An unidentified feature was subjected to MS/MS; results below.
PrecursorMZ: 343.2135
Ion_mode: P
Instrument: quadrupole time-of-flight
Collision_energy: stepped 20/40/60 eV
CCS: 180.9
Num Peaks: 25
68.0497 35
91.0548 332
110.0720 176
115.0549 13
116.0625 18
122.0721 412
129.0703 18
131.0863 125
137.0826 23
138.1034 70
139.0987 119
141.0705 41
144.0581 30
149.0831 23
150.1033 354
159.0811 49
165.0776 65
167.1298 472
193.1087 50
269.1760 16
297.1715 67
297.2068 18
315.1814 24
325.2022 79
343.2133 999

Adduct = [M+H]+
Formula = C19H26N4O2
Smiles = Cn1c(CNC(=O)C(C)(O)CCc2ccccc2)nnc1C1CCC1
Name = N-[(5-cyclobutyl-4-methyl-4H-1,2,4-triazol-3-yl)methyl]-2-hydroxy-2-methyl-4-phenylbutanamide
